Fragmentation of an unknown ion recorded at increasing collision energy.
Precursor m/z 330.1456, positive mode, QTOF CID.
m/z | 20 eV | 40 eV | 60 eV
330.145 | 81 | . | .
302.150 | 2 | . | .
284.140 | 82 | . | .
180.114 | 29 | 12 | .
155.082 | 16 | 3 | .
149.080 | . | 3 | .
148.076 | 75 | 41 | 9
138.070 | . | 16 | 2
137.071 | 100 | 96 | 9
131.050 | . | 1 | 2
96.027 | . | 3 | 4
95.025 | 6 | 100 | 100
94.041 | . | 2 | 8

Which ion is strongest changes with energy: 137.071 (C7H9N2O+) at the low end, 95.025 (C4H3N2O+) at the high end.
{"adduct": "[M+H]+", "fragments": "284.140 C16H18N3O2+; 180.114 C9H14N3O+; 148.076 C9H10NO+; 138.070 C8H10O2+; 137.071 C7H9N2O+; 95.025 C4H3N2O+", "formula": "C17H19N3O4", "smiles": "CC(C)n1cnc(C(=O)N2CCOc3ccccc3C2C(=O)O)c1"}
